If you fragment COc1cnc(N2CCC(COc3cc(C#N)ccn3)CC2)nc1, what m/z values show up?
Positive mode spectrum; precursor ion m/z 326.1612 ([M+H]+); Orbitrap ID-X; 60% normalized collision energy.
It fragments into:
        m/z  Relative %  Annotation
   206.1287          67  C11H16N3O+
   178.0975          20   C9H12N3O+
   177.0897          20   C9H11N3O+
   176.0819          13   C9H10N3O+
   164.0818          17   C8H10N3O+
   152.0817          72   C7H10N3O+
   150.0661          10    C7H8N3O+
   138.0661         100    C6H8N3O+
   127.0501           9
   126.0661          12    C5H8N3O+
    81.0698           9       C6H9+
    69.0698           8       C5H9+
